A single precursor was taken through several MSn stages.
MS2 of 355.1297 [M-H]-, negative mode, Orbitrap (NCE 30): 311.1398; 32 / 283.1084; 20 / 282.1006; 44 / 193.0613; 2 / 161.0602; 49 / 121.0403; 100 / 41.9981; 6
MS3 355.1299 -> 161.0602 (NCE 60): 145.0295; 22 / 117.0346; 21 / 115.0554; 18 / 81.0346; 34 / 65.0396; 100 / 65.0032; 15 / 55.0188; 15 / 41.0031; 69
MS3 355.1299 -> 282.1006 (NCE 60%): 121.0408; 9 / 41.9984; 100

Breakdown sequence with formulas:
C19H19N2O5- -(C9H10N2O3)-> C10H9O2-
C19H19N2O5- -(C3H5O2)-> C16H14N2O3-
formula: C19H20N2O5
smiles: CCOc1cc2c(cc1CNC(=O)c1cccc(C(=O)O)n1)OC(C)C2
